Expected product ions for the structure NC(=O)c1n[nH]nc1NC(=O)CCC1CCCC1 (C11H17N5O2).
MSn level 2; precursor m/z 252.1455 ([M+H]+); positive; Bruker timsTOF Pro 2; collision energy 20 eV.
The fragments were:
Ion m/z	abundance
79.0551	0.57
97.1020	0.20
107.0862	1.00
111.0311	0.31
125.0967	0.35
128.0573	0.87
235.1201	0.36
CCS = 162.7
